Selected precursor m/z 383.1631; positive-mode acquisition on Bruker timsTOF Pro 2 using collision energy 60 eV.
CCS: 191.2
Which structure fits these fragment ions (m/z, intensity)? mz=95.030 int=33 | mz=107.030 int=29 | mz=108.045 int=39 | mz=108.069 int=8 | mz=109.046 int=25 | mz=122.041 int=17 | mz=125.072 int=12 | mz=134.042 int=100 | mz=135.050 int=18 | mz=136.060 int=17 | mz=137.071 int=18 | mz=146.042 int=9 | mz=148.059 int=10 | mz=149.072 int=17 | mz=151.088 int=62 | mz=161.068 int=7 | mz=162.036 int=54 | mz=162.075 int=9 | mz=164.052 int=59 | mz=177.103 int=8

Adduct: [M+H]+
Formula: C19H19FN6O2
Name: 1-[1-(4-fluorophenyl)-1H-1,2,3-triazole-4-carbonyl]-4-(4-methoxypyridin-2-yl)piperazine
Smiles: COc1ccnc(N2CCN(C(=O)c3cn(-c4ccc(F)cc4)nn3)CC2)c1
